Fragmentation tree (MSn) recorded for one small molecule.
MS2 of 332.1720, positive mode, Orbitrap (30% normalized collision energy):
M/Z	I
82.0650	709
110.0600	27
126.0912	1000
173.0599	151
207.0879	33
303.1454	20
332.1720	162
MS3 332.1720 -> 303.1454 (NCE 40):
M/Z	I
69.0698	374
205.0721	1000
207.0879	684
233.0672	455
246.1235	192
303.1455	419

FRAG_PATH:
C16H22N5O3+ -(CH3N)-> C15H19N4O3+
Precursor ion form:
[M+H]+
Q: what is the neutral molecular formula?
C16H21N5O3
Please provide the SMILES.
Cn1c(=O)c2cc(NC(=O)CCC3CCNC3)cnc2n(C)c1=O
